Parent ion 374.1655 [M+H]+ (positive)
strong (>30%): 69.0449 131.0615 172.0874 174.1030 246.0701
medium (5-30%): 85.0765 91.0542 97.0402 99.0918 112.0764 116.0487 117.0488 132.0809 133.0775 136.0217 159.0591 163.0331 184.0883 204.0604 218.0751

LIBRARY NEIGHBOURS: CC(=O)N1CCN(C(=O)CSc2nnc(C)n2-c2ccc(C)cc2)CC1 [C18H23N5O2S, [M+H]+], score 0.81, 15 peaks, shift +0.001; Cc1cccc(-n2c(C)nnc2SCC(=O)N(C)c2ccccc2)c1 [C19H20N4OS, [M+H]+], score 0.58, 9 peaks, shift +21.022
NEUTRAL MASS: 373.1572
CANDIDATE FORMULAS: C18H23N5O2S (+2.6 ppm), C15H22ClF2N7 (-3.0 ppm), C10H27N7O4S2 (+4.4 ppm), C13H29FN3O4PS (-4.9 ppm), C17H28Cl2F3N (+8.4 ppm); 74 CHNOPSFCl formulas within 10 ppm
FORMULA: C18H23N5O2S
PRECURSOR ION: C18H24N5O2S+
SMILES: CC(=O)N1CCN(C(=O)CSc2nnc(C)n2-c2ccccc2C)CC1
INSTRUMENT: Bruker timsTOF Pro 2
COLLISION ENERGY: 60 eV
CCS: 180.8
